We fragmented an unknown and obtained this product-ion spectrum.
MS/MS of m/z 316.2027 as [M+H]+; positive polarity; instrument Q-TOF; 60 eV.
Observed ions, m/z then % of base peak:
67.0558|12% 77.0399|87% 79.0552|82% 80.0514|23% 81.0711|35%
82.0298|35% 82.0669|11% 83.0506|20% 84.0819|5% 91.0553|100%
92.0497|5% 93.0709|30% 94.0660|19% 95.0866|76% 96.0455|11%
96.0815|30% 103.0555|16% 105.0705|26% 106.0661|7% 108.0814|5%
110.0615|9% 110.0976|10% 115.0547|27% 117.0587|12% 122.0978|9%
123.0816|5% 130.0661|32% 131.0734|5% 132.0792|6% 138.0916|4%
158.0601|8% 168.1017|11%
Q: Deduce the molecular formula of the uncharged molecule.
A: C18H25N3O2
Q: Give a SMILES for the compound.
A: NC1c2ccccc2CC1NC(=O)N1CC(C2CCOCC2)C1
